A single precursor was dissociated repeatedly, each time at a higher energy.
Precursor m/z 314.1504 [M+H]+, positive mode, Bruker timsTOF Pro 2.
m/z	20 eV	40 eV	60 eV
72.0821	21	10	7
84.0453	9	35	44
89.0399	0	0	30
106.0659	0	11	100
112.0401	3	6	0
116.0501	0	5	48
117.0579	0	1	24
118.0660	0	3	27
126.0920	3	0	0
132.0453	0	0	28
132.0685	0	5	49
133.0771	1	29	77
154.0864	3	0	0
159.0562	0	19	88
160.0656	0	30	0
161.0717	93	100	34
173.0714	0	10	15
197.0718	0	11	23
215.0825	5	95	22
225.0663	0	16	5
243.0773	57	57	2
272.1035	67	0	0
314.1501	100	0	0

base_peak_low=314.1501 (C17H20N3O3+); base_peak_high=106.0659 (C7H8N+)
Q: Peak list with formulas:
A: 272.1035 C14H14N3O3+, 243.0773 C13H11N2O3+, 225.0663 C13H9N2O2+, 215.0825 C12H11N2O2+, 197.0718 C12H9N2O+, 173.0714 C10H9N2O+, 161.0717 C9H9N2O+, 160.0656 C9H8N2O+
Q: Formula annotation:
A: C17H19N3O3
Q: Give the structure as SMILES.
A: CC(C)N1CC(C(=O)Nc2ccc(-c3cnco3)cc2)CC1=O
